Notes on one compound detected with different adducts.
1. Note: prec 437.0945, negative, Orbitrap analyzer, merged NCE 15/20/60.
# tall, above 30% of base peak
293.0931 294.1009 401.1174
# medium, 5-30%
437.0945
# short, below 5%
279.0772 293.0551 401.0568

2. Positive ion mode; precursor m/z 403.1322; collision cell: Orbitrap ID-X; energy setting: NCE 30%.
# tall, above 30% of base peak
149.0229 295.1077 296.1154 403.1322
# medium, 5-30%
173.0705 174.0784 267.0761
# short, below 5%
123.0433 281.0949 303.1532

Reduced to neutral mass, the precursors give 402.1251 from 437.0945 as [M+Cl]-; 402.1249 from 403.1322 as [M+H]+.
{"formula": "C20H22N2O5S", "fragments": "from the [M+H]+ precursor, 296.1154 C17H16N2O3+; 295.1077 C17H15N2O3+; 267.0761 C15H11N2O3+; 173.0705 C10H9N2O+; 149.0229 C8H5O3+", "smiles": "CCCS(=O)(=O)N1CCCc2ccc(NC(=O)c3ccc4c(c3)OCO4)cc21", "name": "N-[1-(propane-1-sulfonyl)-1,2,3,4-tetrahydroquinolin-7-yl]-2H-1,3-benzodioxole-5-carboxamide"}
